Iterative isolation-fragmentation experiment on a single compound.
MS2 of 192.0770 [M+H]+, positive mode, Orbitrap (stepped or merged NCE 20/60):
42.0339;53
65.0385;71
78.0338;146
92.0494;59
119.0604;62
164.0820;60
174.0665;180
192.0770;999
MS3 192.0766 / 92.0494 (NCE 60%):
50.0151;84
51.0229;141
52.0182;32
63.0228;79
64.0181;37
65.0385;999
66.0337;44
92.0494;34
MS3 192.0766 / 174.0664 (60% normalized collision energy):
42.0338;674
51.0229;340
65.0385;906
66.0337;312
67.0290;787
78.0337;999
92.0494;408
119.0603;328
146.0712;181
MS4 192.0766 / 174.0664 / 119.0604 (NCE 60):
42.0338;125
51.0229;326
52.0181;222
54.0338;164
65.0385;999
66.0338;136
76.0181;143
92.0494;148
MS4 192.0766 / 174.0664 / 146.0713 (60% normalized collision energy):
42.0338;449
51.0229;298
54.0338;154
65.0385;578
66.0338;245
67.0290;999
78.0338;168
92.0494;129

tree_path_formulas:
C9H10N3O2+, minus H2O gives C9H8N3O+, minus C2HNO gives C7H7N2+
C9H10N3O2+, minus H2O gives C9H8N3O+, minus CO gives C8H8N3+
Determine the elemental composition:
C9H9N3O2
Give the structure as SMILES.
Cc1cc(C)n2ncc(C(=O)O)c2n1
